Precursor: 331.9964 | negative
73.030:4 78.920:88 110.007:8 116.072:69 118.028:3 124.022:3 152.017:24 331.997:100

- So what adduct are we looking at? [M-H]-
- Provide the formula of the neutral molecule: C12H16BrNO3S
- Diagnostic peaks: 78.920 = bromide
- Identify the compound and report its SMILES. C(Cc1cc(Br)cs1)C(=O)NC(C)C(C)C(=O)O
- MS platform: Bruker timsTOF Pro 2
- Energy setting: 20/40/60 eV combined
- CCS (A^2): 173.7
